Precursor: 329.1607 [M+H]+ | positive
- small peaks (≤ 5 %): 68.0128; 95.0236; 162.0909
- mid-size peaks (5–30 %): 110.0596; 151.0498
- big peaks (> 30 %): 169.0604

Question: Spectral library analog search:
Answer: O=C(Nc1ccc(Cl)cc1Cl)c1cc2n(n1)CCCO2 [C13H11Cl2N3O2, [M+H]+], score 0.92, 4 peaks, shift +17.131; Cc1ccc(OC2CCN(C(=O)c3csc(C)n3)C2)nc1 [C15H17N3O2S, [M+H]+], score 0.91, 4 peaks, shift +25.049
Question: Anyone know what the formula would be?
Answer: C17H20N4O3
Question: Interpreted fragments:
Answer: 151.0498 C7H7N2O2+; 110.0596 C6H8NO+
Question: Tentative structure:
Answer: Cc1cccc(OC2CCN(C(=O)c3cc4n(n3)CCCO4)C2)n1
Question: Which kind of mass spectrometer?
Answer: Orbitrap ID-X
Question: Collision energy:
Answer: NCE 60
